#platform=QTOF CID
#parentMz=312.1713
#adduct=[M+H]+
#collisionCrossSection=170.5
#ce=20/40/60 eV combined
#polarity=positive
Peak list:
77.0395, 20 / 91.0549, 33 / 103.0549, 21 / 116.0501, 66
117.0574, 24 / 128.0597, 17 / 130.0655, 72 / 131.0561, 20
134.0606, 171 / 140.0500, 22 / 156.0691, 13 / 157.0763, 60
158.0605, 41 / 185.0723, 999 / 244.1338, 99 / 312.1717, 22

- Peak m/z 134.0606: C8H8NO+
- Give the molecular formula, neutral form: C18H21N3O2
- What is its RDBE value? 10
- What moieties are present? amide, alcohol, benzene ring, pyrrolidine, pyrazole
- Elucidated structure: O=C(c1ccccc1Cn1cccn1)N1C2CCC1C(CO)C2
